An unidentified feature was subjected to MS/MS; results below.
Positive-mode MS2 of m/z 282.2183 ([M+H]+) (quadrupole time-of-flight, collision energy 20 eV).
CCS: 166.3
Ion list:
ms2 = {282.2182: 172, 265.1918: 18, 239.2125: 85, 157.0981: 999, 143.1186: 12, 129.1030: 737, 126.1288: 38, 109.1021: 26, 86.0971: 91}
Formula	C15H27N3O2
Smiles	NC(=O)NC(C(=O)N1CC(C)(C)C1C1CC1)C(C)(C)C
